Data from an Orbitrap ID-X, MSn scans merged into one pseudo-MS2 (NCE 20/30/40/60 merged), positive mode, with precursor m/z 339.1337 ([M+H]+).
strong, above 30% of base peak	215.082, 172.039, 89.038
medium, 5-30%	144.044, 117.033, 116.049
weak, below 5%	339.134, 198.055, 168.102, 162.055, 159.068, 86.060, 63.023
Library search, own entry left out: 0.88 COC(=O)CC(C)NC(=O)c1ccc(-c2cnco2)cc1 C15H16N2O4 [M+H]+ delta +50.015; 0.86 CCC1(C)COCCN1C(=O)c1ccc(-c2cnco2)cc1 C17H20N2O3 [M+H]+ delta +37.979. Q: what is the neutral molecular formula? C19H18N2O4. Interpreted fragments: 215.082 C12H11N2O2+; 172.039 C10H6NO2+; 162.055 C9H8NO2+; 144.044 C9H6NO+; 117.033 C8H5O+; 116.049 C8H6N+; 89.038 C7H5+; 86.060 C4H8NO+. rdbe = 12. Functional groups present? amide, benzene ring, pyridine, morpholine, furan. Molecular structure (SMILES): Cc1ccc(C2COCCN2C(=O)c2c[nH]c(=O)c3ccccc23)o1.
